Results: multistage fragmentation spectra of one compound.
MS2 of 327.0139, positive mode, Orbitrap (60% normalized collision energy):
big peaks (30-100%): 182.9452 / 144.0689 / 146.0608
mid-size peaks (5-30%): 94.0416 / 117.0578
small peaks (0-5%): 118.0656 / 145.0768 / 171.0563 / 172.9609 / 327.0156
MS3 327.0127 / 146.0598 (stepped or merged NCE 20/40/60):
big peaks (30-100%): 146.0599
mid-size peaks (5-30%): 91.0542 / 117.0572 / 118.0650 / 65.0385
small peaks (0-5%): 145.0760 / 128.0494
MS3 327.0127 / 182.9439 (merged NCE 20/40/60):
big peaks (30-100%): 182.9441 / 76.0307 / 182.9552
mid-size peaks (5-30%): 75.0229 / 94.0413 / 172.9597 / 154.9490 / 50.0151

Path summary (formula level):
C16H12BrN2O+, minus C9H8N2 gives C7H4BrO+
Q: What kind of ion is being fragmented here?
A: [M+H]+
Q: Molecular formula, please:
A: C16H11BrN2O
Q: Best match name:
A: 2-bromo-N-quinolin-5-ylbenzamide
Q: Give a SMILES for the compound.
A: O=C(Nc1cccc2ncccc12)c1ccccc1Br
